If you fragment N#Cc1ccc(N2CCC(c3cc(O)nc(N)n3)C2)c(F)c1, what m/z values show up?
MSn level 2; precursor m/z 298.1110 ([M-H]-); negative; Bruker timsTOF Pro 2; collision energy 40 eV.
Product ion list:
135.036[100.0] C7H4FN2-, 236.083[24.7] C14H10N3O-, 157.040[21.5], 107.061[13.9] C6H7N2-, 256.089[12.8] C14H11FN3O-, 108.046[9.6], 161.051[8.3] C9H6FN2-, 208.052[7.9], 115.030[7.6] C7H3N2-, 298.109[5.6] C15H13FN5O-, 141.046[5.1] C9H5N2-, 240.079[4.6]
CCS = 187.5
